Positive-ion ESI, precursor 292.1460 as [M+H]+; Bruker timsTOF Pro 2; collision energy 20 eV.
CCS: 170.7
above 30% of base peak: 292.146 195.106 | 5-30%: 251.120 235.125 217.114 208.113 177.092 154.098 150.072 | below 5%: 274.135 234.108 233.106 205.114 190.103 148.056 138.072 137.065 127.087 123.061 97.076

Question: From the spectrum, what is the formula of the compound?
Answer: C15H18FN3O2
Question: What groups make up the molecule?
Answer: tertiary amine, benzene ring, morpholine, aryl fluoride
Question: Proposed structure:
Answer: Cc1nonc1CN1CC(C)OC(c2ccc(F)cc2)C1
